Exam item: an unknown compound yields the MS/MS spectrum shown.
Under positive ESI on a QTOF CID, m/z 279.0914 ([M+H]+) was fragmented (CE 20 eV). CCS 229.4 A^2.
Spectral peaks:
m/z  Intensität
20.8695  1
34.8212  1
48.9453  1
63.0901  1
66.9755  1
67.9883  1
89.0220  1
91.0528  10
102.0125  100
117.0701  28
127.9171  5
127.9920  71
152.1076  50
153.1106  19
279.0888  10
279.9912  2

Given [M+H]+, one obtains M = 279.0914 - 1.0073 = 278.0841 Da.
35 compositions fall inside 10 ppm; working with C12H14N4O2S (+1.4 ppm; RDBE 8).
Fragments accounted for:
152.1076 C9H14NO+, loss of C3HN3OS
127.9920 C3H2N3OS+, loss of C9H13NO
117.0701 C9H9+, loss of C3H6N4O2S
102.0125 C2H4N3S+, loss of C10H11NO2
91.0528 C7H7+, loss of C5H8N4O2S; benzyl/tropylium
Cleavage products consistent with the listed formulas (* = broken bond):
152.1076 *NC(CO)Cc1ccccc1
127.9920 *C(=O)Nc1cnns1
117.0701 *CC(*)Cc1ccccc1
102.0125 *Nc1cnns1
Spectrum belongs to 1-[(2R)-1-hydroxy-3-phenylpropan-2-yl]-3-(1,2,3-thiadiazol-5-yl)urea (C12H14N4O2S); structure given as O=C(Nc1cnns1)NC(CO)Cc1ccccc1.
